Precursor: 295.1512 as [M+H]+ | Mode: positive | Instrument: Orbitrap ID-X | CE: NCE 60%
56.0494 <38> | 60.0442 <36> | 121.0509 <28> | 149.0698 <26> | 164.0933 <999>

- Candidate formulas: C10H20F2N6S (+0.3 ppm), C12H18N6O3 (-0.4 ppm), C17H23FOS (-4.9 ppm); 10 CHNOPSFCl formulas within 5 ppm
- Determine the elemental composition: C12H18N6O3
- Peak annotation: 164.0933 C7H10N5+, 60.0442 C2H6NO+, 56.0494 C3H6N+
- Any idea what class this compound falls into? Purine 3-deoxyribonucleosides
- Can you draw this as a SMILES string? CN(C)c1ncnc2c1ncn2C1OC(CO)C(N)C1O
- Substance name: Puromycin aminonucleoside
